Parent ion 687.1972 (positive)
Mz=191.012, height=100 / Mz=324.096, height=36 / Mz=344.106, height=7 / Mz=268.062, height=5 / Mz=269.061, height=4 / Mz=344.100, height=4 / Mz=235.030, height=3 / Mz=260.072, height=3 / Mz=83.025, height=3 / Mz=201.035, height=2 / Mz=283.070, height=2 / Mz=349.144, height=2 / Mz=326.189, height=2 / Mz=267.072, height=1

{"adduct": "[2M+H]+", "formula": "C15H13F4N3O2", "fragments": "324.096 C15H13F3N3O2+", "smiles": "Cc1noc(C2CCN(C(=O)c3c(F)cccc3C(F)(F)F)C2)n1", "name": "5-{1-[2-fluoro-6-(trifluoromethyl)benzoyl]pyrrolidin-3-yl}-3-methyl-1,2,4-oxadiazole", "instrument": "Bruker timsTOF Pro 2", "collision_energy": "60 eV", "ccs": "238.2"}
